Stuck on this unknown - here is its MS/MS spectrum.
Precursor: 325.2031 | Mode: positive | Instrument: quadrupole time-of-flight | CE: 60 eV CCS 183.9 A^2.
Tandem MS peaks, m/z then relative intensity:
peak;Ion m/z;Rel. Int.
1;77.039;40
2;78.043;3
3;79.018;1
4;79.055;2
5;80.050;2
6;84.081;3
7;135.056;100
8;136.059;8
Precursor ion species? [M+H]+. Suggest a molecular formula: C19H24N4O. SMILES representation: Cc1ccccc1NC1CCN(C(=O)c2cc(C3CC3)[nH]n2)CC1.
